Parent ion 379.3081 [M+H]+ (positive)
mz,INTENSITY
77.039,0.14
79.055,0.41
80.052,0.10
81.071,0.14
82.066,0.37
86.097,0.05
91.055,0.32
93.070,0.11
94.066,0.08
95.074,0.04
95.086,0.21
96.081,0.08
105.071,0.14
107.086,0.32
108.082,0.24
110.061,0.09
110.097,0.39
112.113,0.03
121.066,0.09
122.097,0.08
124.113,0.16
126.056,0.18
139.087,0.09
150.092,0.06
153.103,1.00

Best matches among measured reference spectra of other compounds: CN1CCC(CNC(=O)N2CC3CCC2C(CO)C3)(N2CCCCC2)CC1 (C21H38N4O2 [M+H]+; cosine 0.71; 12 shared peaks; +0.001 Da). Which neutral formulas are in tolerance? C19H43N2O3P (-0.8 ppm), C21H38N4O2 (+3.6 ppm), C16H36F2N8 (-6.0 ppm), C20H42O6 (+7.1 ppm), C14H35FN10O (+7.6 ppm); 11 CHNOPSFCl formulas within 10 ppm. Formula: C21H38N4O2. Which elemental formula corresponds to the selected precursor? C21H39N4O2+. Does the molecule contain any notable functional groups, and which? alcohol, tertiary amine, urea, piperidine. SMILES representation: N1(C2(CNC(=O)N3CCC(O)(C4CC4)CC3)CCN(C)CC2)CCCCC1. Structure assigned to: 4-cyclopropyl-4-hydroxy-N-({1'-methyl-[1,4'-bipiperidin]-4'-yl}methyl)piperidine-1-carboxamide. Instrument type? Bruker timsTOF Pro 2. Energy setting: 60 eV. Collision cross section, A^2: 198.7.
